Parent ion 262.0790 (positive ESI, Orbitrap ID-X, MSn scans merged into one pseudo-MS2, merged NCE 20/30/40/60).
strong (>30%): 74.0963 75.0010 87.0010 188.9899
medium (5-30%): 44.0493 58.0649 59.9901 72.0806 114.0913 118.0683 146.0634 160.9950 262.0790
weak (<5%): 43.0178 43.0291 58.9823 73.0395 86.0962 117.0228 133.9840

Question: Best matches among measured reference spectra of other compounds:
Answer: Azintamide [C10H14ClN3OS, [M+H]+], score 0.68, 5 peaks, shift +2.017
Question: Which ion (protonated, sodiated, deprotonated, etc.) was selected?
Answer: [M+H]+
Question: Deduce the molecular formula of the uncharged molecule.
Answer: C8H15N5OS2
Question: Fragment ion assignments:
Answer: 188.9899 C4H5N4OS2+; 160.9950 C3H5N4S2+; 74.0963 C4H12N+; 72.0806 C4H10N+; 44.0493 C2H6N+
Question: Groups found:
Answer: amide; thioether
Question: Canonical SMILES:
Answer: CCN(CC)C(=O)CSc1n[nH]c(=S)n1N
